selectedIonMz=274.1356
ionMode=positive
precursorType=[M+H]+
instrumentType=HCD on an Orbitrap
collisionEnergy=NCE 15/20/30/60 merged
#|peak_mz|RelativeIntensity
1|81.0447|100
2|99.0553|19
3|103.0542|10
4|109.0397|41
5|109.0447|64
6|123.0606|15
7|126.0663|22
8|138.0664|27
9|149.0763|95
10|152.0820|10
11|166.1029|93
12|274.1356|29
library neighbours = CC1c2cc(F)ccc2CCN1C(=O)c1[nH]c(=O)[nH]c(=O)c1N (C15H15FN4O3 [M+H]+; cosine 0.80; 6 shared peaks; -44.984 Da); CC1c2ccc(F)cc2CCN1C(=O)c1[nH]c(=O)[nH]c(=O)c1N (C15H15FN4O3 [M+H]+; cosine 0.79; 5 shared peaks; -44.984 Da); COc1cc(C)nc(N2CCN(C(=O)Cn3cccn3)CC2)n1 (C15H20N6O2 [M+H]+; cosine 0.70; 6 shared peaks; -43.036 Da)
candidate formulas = C17H20ClN (-0.4 ppm), C7H18ClF2N7 (+1.1 ppm), C15H16FN3O (+2.1 ppm), C13H21FNO2P (-3.9 ppm); 7 CHNOPSFCl formulas within 5 ppm
formula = C15H16FN3O
fragments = 166.1029 C10H13FN+; 149.0763 C10H10F+; 138.0664 C6H8N3O+; 126.0663 C5H8N3O+; 123.0606 C8H8F+; 109.0447 C7H6F+; 109.0397 C5H5N2O+; 81.0447 C4H5N2+
smiles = CC1(c2ccc(F)cc2)CC1NC(=O)Cc1ccn[nH]1
